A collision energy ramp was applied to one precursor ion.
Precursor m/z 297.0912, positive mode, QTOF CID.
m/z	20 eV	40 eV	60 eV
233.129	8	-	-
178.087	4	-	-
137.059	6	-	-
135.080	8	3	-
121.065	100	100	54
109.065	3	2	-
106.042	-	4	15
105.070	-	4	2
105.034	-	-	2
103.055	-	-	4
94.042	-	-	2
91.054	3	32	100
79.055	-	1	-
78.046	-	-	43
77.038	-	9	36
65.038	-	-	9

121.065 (C8H9O+) dominates at low energy and 91.054 (C7H7+) at high energy.
ADDUCT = [M+H]+
FRAGMENTS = 121.065 C8H9O+; 106.042 C7H6O+; 91.054 C7H7+; 78.046 C6H6+; 77.038 C6H5+
FORMULA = C13H16N2O4S
SMILES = CCc1noc(CS(=O)(=O)Cc2cccc(OC)c2)n1
NAME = 3-ethyl-5-{[(3-methoxyphenyl)methanesulfonyl]methyl}-1,2,4-oxadiazole
